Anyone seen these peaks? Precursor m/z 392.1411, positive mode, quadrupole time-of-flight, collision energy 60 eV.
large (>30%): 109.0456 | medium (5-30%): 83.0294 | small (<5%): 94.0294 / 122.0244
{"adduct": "[M+H]+", "formula": "C22H18FN3O3", "smiles": "O=C1CCc2ccc(NC(=O)c3cccnc3OCc3ccccc3F)cc2N1", "name": "2-[(2-fluorophenyl)methoxy]-N-(2-oxo-1,2,3,4-tetrahydroquinolin-7-yl)pyridine-3-carboxamide"}
